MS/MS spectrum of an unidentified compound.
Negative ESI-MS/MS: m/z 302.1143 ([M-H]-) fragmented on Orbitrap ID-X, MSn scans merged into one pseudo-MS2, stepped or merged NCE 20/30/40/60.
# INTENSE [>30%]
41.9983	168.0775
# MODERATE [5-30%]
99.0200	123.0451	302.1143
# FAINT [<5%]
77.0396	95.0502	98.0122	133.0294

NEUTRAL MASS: 303.1219
PRECURSOR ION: C15H16N3O4-
DIAGNOSTIC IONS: 41.9983 = cyanate
FORMULA: C15H17N3O4
SMILES: O=C1NC(=O)C2(CCCN(C(=O)Cc3ccc(O)cc3)C2)N1
